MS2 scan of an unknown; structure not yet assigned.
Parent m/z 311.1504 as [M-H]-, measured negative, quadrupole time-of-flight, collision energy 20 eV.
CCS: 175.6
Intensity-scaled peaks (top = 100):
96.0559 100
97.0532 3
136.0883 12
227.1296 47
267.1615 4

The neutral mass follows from [M-H]- as 311.1504 + 1.0073 = 312.1577 Da.
formula_candidates=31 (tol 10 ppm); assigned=C17H20N4O2; error=-3.0 ppm; rdbe=10
My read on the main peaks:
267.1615 C16H19N4-, loss of carbon dioxide (CO2)
227.1296 C13H15N4-, loss of C4H4O2
136.0883 C7H10N3-, loss of C10H9NO2
96.0559 C4H6N3-, loss of C13H13NO2
So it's Cc1nnc(CN2Cc3ccccc3C(C(=O)O)C2)n1C1CC1, which fits C17H20N4O2.
